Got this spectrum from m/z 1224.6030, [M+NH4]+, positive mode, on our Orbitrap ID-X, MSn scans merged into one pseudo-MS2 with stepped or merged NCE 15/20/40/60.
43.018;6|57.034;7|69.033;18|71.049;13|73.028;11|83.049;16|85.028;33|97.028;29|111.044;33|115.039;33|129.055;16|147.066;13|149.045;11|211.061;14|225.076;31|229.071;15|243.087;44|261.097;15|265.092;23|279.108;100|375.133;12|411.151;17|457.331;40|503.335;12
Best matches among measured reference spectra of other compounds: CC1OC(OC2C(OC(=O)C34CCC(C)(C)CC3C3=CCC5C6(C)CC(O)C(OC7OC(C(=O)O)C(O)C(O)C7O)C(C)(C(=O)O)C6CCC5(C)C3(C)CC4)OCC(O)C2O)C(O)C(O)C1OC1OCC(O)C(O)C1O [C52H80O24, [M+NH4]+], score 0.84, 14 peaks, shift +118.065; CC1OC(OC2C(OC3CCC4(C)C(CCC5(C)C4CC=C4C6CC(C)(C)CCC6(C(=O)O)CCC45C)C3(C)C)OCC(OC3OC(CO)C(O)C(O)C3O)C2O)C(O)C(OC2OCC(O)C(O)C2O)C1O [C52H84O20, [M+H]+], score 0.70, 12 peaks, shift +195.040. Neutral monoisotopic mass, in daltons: 1206.5669. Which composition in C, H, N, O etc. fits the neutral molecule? C57H90O27. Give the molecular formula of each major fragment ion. 411.151 C16H27O12+, 279.108 C11H19O8+, 265.092 C10H17O8+, 243.087 C11H15O6+, 115.039 C5H7O3+, 97.028 C5H5O2+, 85.028 C4H5O2+, 69.033 C4H5O+. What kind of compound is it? Prenol lipids / Terpene glycosides. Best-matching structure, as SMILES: CC1OC(OC2C(OC(=O)C34CCC(C)(C)CC3C3=CCC5C6(C)CC(O)C(OC7OC(CO)C(O)C(O)C7OC7OCC(O)C(O)C7O)C(C)(C(=O)O)C6CCC5(C)C3(C)CC4)OCC(O)C2O)C(O)C(O)C1OC1OCC(O)C(O)C1O.
